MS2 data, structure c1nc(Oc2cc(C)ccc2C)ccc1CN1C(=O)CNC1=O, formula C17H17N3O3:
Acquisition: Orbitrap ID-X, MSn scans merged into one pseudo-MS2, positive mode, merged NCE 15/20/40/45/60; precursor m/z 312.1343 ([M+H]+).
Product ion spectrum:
over 30% at m/z 312.1342 [C17H18N3O3+].
5 to 30% at m/z 79.0539 [C6H7+],95.0488,103.0538 [C8H7+],105.0695 [C8H9+],108.0440 [C6H6NO+],212.1070 [C14H14NO+],255.1129 [C15H15N2O2+].
up to 5% at m/z 77.0382 [C6H5+],80.0491 [C5H6N+],123.0551 [C6H7N2O+],141.0656,169.0885 [C12H11N+],184.1119 [C13H14N+],197.0834 [C13H11NO+],208.0716 [C9H10N3O3+].
